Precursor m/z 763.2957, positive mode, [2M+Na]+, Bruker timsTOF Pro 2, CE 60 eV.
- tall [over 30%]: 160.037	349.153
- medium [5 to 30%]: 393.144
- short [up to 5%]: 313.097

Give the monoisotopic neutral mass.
370.1529
Which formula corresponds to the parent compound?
C20H22N2O5
What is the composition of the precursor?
C40H44N4NaO10+
Q: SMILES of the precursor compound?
COc1cc2c(cc1OC)C(CC(=O)O)N(C(=O)c1cccc(C)n1)CC2
